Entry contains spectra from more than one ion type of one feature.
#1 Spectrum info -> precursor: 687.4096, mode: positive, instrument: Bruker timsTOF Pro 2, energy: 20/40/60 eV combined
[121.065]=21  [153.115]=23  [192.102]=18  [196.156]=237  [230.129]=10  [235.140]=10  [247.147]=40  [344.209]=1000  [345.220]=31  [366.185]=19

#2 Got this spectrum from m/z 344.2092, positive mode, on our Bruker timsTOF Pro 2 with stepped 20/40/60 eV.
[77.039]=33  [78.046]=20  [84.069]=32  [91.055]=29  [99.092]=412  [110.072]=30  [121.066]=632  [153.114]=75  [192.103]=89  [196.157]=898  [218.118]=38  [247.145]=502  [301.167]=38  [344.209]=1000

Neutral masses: 343.2012 from 687.4096 as [2M+H]+; 343.2019 from 344.2092 as [M+H]+.
Formula: C18H25N5O2
Fragments: from the [2M+H]+ precursor, 344.209 C18H26N5O2+, 196.156 C9H18N5+
Smiles: CCc1nc(CN2CCN(C(=O)Cc3ccc(OC)cc3)CC2)n[nH]1
Name: 1-{4-[(5-ethyl-1H-1,2,4-triazol-3-yl)methyl]piperazin-1-yl}-2-(4-methoxyphenyl)ethan-1-one
